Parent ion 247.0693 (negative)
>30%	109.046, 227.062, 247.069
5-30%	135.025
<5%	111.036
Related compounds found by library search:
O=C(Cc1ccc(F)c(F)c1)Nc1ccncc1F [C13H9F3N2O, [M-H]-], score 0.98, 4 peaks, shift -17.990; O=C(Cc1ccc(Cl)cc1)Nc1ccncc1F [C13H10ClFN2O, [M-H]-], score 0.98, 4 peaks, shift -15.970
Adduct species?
[M-H]-
Which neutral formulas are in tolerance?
C13H10F2N2O (+1.8 ppm), C7H12N4O6 (+3.6 ppm), C6H7F3N8 (+8.1 ppm); 19 CHNOPSFCl formulas within 10 ppm
What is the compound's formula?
C13H10F2N2O
Which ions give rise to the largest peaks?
227.062 C13H8FN2O-, 135.025 C8H4FO-, 109.046 C7H6F-
What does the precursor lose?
FH (hydrogen fluoride) to 227.062
Which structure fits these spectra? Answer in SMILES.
c1cc(NC(=O)Cc2cccc(F)c2)c(F)cn1
Instrument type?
Bruker timsTOF Pro 2
Collision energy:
20 eV
CCS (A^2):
153.8
